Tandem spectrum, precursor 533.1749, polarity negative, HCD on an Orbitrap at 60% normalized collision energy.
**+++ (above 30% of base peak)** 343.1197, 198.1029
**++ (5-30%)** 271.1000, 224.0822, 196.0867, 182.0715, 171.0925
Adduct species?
[M+Cl]-
Which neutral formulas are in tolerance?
C32H26N4O2 (-0.2 ppm), C24H30N6O4S (+1.2 ppm), C21H34ClF3N4O2S (+2.4 ppm), C16H32ClF5N8S (-4.9 ppm); 159 CHNOPSFCl formulas within 5 ppm
Identify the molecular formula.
C32H26N4O2
Precursor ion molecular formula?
C32H26ClN4O2-
Major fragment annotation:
343.1197 C20H15N4O2-; 224.0822 C13H10N3O-; 198.1029 C12H12N3-
Compound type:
Anilides
Assigned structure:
c1cc(C(=O)N2CCc3[nH]c(C)nc3-c3ccccc32)ccc1NC(=O)c1ccccc1-c1ccccc1
Known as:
Conivaptan
